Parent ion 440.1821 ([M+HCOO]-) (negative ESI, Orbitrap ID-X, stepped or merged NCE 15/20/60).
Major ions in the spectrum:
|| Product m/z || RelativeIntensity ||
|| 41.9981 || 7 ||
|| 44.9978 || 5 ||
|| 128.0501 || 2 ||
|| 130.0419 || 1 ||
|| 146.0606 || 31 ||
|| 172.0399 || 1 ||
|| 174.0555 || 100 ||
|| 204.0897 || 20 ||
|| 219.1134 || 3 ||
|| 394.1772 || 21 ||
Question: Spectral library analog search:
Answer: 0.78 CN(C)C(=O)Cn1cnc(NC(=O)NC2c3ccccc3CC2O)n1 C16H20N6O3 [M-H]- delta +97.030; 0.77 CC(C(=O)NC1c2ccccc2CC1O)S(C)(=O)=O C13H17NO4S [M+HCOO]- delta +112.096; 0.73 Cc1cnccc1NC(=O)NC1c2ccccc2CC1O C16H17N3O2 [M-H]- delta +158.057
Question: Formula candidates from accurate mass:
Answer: C20H27F2N3OS (-1.0 ppm), C14H26F5N3O4 (-1.1 ppm), C22H25N3O4 (-1.5 ppm), C13H24F3N9S (+2.9 ppm), C15H22F5N7 (-4.5 ppm); 41 CHNOPSFCl formulas within 5 ppm
Question: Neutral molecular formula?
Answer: C22H25N3O4
Question: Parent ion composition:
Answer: C23H26N3O6-
Question: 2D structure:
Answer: COc1ccc(C(=O)N2CCCC2)cc1NC(=O)NC1c2ccccc2CC1O
